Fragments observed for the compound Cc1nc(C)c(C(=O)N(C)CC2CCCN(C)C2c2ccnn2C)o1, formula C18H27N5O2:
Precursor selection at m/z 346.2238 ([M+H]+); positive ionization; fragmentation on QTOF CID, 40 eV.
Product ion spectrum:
      M/Z      Int.
-------------------
 124.0398       100
 110.0969        53
  96.0448        48
 135.0920        21
  95.0618        17
 192.1500        15
  97.0891        14
 161.1078         8
  96.0813         7
  68.0501         6
 287.1864         4
 133.0767         3
Ion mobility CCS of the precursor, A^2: 185.9
